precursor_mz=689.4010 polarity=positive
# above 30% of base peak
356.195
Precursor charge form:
[2M+Na]+
Determine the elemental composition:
C18H27N3O3
Parent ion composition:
C36H54N6NaO6+
RDBE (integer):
7
Which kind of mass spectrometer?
Bruker timsTOF Pro 2
Collision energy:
60 eV
CCS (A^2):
272.9
